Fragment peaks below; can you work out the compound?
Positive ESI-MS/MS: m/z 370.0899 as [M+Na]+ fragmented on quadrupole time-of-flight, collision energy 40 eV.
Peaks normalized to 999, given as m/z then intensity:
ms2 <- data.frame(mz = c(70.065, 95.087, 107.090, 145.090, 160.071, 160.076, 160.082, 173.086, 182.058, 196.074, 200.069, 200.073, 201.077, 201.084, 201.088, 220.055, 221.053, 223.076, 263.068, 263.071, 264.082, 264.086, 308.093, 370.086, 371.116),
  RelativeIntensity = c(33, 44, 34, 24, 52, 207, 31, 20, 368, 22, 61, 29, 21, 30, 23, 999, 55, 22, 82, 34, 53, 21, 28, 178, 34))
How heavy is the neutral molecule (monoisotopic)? 347.1003. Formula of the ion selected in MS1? C15H19F2NNaO4S+. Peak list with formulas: 220.055 C10H9F2NNaO+, 200.069 C10H11NNaO2+, 182.058 C10H9NNaO+, 160.076 C10H10NO+, 70.065 C4H8N+. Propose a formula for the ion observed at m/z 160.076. C10H10NO+. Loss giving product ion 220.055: C5H10O3S. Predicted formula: C15H19F2NO4S. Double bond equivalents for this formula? 6. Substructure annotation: amide, sulfone, benzene ring. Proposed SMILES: CC(C)S(=O)(=O)CC(=O)N1CCCc2cccc(OC(F)F)c21.
